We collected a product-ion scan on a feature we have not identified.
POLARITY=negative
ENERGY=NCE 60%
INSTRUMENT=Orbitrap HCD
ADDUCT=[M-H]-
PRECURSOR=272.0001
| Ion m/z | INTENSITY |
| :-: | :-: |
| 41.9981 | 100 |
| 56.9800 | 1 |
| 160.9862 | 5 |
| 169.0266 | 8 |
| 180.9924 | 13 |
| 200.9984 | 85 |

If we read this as [M-H]-, the neutral should be 272.0001 + 1.0073 = 273.0074 Da.
5 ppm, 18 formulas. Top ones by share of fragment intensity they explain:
C7H12ClNO6S 0.0 ppm, 94%
C11H6F3NO2S +0.9 ppm, 100%
C7H5FN5O4P +3.9 ppm, 95%
C8H4F5NO4 +4.9 ppm, 95%
C8H13ClFNO2S2 +4.9 ppm, 100%
Fragment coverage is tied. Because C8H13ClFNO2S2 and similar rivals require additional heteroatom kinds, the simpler C11H6F3NO2S is chosen (+0.9 ppm; RDBE 8).
Proposed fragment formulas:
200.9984 C9H4F3S-, loss of C2HNO2
180.9924 C9H3F2S-, loss of C2H2FNO2
169.0266 C9H4F3-, loss of C2HNO2S
160.9862 C9H2FS-, loss of C2H3F2NO2
41.9981 CNO-, loss of C10H5F3OS; cyanate
Structural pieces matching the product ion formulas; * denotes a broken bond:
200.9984 *SC(*)=Cc1cccc(C(F)(F)F)c1
169.0266 *C(*)=Cc1cccc(C(F)(F)F)c1
Any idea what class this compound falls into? Benzenoids > Benzene and substituted derivatives > Trifluoromethylbenzenes
Our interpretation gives TCS-PIM-1-4a (C11H6F3NO2S): O=C1NC(=O)C(=Cc2cccc(C(F)(F)F)c2)S1
A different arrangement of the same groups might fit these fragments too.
